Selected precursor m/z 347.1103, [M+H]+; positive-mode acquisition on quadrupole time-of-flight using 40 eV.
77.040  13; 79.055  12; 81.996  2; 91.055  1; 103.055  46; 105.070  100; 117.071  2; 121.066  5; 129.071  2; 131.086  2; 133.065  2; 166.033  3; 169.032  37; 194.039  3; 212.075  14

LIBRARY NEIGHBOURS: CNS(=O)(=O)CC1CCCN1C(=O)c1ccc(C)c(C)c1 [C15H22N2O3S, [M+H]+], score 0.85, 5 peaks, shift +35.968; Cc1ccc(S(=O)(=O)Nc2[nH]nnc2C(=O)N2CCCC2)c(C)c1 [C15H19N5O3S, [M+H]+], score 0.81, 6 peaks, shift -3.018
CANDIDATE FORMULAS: C14H22N2O4S2 (+2.7 ppm), C12H19FN6OS2 (-4.5 ppm), C11H24Cl2N4O2S (+9.6 ppm); 94 CHNOPSFCl formulas within 10 ppm
FORMULA: C14H22N2O4S2
DIAGNOSTIC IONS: 77.040 = phenyl
RDBE: 5
SMILES: CC(NS(=O)(=O)CC1CC1)c1cccc(S(=O)(=O)N(C)C)c1
NAME: 3-[1-(cyclopropylmethanesulfonamido)ethyl]-N,N-dimethylbenzene-1-sulfonamide
